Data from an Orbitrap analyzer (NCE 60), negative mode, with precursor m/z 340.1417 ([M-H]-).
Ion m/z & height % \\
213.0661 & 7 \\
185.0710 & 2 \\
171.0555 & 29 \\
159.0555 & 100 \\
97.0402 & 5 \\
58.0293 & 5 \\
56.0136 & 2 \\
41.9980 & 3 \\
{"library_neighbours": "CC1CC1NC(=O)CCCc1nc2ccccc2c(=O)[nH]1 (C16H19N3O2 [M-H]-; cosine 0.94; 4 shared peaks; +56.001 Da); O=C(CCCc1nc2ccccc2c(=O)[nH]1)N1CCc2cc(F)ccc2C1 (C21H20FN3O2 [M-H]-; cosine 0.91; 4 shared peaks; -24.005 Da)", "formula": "C17H19N5O3", "fragments": "213.0661 C12H9N2O2-, 171.0555 C10H7N2O-, 97.0402 C4H5N2O-, 58.0293 C2H4NO-", "smiles": "Cc1noc(CCNC(=O)CCCc2nc(=O)c3ccccc3[nH]2)n1"}
